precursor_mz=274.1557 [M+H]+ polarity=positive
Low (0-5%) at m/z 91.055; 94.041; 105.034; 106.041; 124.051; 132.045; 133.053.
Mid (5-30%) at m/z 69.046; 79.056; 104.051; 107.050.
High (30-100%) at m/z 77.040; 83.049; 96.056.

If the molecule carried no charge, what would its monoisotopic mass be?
273.1477
Which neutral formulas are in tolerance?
C7H21ClFN7O (+1.5 ppm), C15H19N3O2 (+2.6 ppm), C13H24NO3P (-3.5 ppm); 13 CHNOPSFCl formulas within 10 ppm
Best-fit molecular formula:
C15H19N3O2
What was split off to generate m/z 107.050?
C8H13N3O
What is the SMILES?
c1(NC(=O)COc2ccccc2)ccnn1C(C)CC
MS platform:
Bruker timsTOF Pro 2
Collision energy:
60 eV
CCS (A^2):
163.9
